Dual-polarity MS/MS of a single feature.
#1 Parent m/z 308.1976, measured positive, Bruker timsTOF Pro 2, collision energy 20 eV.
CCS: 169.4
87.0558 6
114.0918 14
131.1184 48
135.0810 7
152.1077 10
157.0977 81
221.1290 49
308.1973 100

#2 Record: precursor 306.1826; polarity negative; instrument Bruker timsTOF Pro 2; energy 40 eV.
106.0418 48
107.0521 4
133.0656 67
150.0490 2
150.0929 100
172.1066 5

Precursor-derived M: 307.1903 from 308.1976 as [M+H]+; 307.1899 from 306.1826 as [M-H]-.
Which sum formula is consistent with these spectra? C16H25N3O3. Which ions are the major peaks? from the [M+H]+ precursor, 221.1290 C12H17N2O2+, 157.0977 C7H13N2O2+, 152.1077 C9H14NO+, 131.1184 C6H15N2O+, 114.0918 C6H12NO+. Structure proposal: c1cc(O)ccc1CC(C)NC(=O)NCCN1CCOCC1.
